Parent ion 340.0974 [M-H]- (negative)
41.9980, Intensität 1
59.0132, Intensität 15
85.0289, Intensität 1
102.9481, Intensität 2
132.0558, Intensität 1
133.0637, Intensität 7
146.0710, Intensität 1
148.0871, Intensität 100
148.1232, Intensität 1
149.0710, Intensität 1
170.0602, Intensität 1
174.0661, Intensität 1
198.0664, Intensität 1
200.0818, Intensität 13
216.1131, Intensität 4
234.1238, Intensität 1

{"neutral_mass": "341.1045", "formula": "C14H19N3O5S", "groups": "ester, amide, aniline nitrogen, sulfonamide, benzene ring", "smiles": "CC(=O)OC(C)(C)C(=O)Nc1ccc2c(c1)N(C)S(=O)(=O)N2C", "instrument": "Orbitrap ID-X", "collision_energy": "60% (normalized)"}
